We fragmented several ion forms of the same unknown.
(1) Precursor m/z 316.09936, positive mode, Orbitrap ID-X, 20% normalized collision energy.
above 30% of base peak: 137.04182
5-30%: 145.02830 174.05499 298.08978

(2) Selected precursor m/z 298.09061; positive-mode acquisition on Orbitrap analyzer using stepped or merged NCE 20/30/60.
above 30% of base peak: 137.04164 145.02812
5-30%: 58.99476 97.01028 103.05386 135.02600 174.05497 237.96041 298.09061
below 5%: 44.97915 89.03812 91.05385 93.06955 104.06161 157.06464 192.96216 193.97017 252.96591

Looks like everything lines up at 315.0921 from 316.09936 as [M+H]+; 315.0939 from 298.09061 as [M+H-H2O]+ neutral.
formula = C17H17NO3S
fragments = from the [M+H-H2O]+ precursor, 174.05497 C10H8NO2+, 145.02812 C9H5O2+, 137.04164 C8H9S+, 103.05386 C8H7+, 97.01028 C5H5S+
name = N-[2-hydroxy-2-methyl-3-(thiophen-3-yl)propyl]-1-benzofuran-2-carboxamide
smiles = CC(O)(CNC(=O)c1cc2ccccc2o1)Cc1ccsc1
